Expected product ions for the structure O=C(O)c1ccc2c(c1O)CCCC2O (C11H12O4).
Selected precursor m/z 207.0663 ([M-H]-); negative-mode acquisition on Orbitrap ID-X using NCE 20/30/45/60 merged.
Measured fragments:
207.0652 100
145.0657 35
163.0759 33
143.0500 25
107.0500 20
135.0449 6
161.0606 6
130.0422 4
119.0501 2
